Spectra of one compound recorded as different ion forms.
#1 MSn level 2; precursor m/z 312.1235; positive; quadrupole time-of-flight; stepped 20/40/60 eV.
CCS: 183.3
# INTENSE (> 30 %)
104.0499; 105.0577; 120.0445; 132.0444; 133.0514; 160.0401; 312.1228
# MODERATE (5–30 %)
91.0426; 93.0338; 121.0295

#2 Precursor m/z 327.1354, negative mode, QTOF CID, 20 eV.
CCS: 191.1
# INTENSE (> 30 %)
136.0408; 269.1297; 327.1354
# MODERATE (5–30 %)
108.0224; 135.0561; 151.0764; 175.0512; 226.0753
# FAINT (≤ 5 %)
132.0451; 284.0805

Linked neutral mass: 328.1428 from 312.1235 as [M+H-NH3]+; 328.1427 from 327.1354 as [M-H]-
Formula: C18H20N2O4
Fragments: from the [M-H]- precursor, 269.1297 C16H17N2O2-, 175.0512 C9H7N2O2-, 151.0764 C9H11O2-, 136.0408 C7H6NO2-, 108.0224 C6H4O2-
Smiles: O=C(N)c1ccc(NC(=O)COc2ccc(OCCC)cc2)cc1
